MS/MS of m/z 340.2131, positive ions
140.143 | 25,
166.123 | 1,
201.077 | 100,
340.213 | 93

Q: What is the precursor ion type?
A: [M+H]+
Q: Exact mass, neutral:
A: 339.2059
Q: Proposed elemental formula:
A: C19H25N5O
Q: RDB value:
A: 10
Q: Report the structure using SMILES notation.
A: c1ccnc(Cn2cc(NC(=O)N3CCC(C)C4(CCC4)C3)cn2)c1
Q: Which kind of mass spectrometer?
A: Orbitrap ID-X
Q: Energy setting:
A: NCE 20
